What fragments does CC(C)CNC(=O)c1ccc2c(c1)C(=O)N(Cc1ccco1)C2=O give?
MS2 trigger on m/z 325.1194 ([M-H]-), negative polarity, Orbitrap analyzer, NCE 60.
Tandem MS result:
**5-30%** 244.0609
**30-100%** 96.0446, 145.0161
